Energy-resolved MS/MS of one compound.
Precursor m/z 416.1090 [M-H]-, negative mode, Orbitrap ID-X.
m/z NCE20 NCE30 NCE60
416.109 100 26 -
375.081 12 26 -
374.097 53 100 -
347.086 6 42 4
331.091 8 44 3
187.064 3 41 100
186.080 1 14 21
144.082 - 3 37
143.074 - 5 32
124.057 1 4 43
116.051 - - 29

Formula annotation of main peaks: 374.097 C18H17FN3O3S-; 144.082 C10H10N-; 143.074 C10H9N-; 124.057 C7H7FN-
Anyone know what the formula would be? C20H20FN3O4S
Record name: N-(4-{3-[(4-FLUORO-2-METHYLPHENYL)SULFAMOYL]-4-METHYLPHENYL}-3-METHYL-1,2-OXAZOL-5-YL)ACETAMIDE
Compound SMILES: c1(-c2c(C)noc2NC(C)=O)ccc(C)c(S(=O)(=O)Nc2ccc(F)cc2C)c1
